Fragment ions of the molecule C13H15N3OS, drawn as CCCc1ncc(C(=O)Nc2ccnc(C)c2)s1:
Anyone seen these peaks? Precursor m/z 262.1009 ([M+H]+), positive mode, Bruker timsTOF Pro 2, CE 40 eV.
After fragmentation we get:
• 126.038  100 = C6H8NS+
• 110.061  30
• 154.033  10 = C7H8NOS+
• 83.991  7 = C3H2NS+
• 109.077  7 = C6H9N2+
• 135.056  3 = C7H7N2O+
Ion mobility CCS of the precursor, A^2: 166.5
